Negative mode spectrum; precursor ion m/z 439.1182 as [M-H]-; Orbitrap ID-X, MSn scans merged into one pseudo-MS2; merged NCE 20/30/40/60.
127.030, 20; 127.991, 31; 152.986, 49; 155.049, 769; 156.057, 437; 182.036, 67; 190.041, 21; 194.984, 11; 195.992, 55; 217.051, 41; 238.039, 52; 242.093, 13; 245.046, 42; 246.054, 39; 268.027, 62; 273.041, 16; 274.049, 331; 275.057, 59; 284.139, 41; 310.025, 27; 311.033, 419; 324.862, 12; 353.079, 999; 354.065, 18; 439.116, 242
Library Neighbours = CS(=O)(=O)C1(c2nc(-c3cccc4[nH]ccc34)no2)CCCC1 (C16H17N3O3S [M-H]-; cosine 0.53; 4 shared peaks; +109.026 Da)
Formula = C22H21ClN4O4
Rdbe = 14
Smiles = CC(C)Oc1ncc(-c2nc(-c3cccc4c3ccn4CCCC(=O)O)no2)cc1Cl
